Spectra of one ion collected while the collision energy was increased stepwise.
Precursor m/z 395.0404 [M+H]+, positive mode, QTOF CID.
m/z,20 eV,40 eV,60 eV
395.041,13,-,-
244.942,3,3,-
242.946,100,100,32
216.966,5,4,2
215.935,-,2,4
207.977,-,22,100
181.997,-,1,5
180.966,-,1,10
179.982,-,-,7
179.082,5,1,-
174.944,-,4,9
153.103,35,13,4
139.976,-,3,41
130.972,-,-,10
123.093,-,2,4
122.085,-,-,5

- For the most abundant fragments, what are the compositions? 242.946 C8H4ClN2OS2+; 153.103 C8H13N2O+
- Neutral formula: C16H15ClN4O2S2
- Please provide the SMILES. Cn1nccc1C1OCCC1C(=O)Nc1nc(-c2ccc(Cl)s2)cs1
